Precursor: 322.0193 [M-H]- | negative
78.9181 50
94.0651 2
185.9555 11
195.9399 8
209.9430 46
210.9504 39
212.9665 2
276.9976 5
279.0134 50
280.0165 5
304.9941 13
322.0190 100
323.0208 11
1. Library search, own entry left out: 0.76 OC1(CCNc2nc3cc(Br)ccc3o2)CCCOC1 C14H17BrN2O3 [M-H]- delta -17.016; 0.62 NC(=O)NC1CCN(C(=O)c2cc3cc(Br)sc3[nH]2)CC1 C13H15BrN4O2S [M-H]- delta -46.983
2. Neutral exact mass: 323.0269
3. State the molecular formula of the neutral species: C13H14BrN3O2
4. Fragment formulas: 279.0134 C12H12BrN2O-; 209.9430 C7H3BrN2O-; 78.9181 Br-
5. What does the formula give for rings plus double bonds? 8
6. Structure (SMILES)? NC(=O)CC1(CNc2nc3cc(Br)ccc3o2)CC1
7. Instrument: Bruker timsTOF Pro 2
8. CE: 20/40/60 eV combined
9. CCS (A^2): 190.8
